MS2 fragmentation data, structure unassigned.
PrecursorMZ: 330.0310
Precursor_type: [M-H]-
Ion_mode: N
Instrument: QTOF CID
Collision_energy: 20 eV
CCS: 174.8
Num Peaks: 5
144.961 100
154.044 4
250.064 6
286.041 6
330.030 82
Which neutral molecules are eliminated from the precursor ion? CO2 (carbon dioxide) to 286.041
Candidate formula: C14H15Cl2NO4
Suggested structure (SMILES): O=C(O)CN(C(=O)c1ccc(Cl)cc1Cl)C1CCOCC1
Name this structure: 2-[1-(2,4-dichlorophenyl)-N-(oxan-4-yl)formamido]acetic acid
